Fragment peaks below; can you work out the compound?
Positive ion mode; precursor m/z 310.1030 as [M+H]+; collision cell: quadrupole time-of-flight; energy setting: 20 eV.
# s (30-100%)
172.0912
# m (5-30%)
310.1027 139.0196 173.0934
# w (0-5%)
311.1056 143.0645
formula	C14H16FN3O2S
smiles	CC(C)(C)c1nnc(CNC(=O)c2cc(F)ccc2O)s1
